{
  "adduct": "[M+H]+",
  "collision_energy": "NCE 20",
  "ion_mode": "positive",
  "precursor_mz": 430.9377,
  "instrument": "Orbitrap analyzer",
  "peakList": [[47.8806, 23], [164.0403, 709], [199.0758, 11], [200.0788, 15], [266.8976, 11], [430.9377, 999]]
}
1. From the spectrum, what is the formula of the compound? C14H11IN2O2S2
2. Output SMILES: Cc1cccc2sc(NS(=O)(=O)c3ccc(I)cc3)nc12
